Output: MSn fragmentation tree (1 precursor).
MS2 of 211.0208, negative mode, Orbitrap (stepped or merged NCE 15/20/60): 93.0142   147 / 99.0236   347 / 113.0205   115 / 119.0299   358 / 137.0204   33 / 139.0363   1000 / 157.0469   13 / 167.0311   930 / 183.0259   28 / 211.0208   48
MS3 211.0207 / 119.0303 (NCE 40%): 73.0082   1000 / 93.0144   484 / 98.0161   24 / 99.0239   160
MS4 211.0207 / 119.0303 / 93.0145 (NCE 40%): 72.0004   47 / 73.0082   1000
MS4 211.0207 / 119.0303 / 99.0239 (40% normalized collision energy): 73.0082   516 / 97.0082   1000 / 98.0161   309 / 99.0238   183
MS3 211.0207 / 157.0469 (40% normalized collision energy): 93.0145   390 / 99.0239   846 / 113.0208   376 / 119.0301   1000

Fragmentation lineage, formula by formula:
C10H5F2O3-, minus C2HFO3 gives C8H4F-, minus C2H2 gives C6H2F-
C10H5F2O3-, minus C2HFO3 gives C8H4F-, minus FH gives C8H3-
adduct	[M-H]-
formula	C10H6F2O3
smiles	Cc1c(C(=O)O)oc2c(F)cc(F)cc12
